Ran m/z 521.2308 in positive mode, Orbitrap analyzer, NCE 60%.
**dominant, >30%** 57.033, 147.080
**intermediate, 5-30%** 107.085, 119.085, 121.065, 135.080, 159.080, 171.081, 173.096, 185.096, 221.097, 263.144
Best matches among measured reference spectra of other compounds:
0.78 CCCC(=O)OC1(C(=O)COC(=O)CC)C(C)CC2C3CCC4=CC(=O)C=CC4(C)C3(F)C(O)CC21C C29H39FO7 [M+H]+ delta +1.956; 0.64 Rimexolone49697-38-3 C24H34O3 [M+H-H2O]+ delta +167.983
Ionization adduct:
[M+H]+
Suggest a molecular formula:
C28H37ClO7
Top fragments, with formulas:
147.080 C10H11O+; 121.065 C8H9O+; 57.033 C3H5O+
Determine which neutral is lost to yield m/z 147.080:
C18H27ClO6
Name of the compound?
Beclomethasone dipropionate
Give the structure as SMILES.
CCC(=O)OCC(=O)C1(OC(=O)CC)C(C)CC2C3CCC4=CC(=O)C=CC4(C)C3(Cl)C(O)CC21C
